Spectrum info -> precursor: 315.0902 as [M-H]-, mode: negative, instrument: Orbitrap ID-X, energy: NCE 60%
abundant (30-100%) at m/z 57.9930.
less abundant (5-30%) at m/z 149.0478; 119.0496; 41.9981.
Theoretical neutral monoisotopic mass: 316.0979. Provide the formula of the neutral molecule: C17H17ClN2O2. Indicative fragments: 41.9981 = cyanate. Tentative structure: O=C(NO)c1ccc(CN2CCCc3cc(Cl)ccc32)cc1.
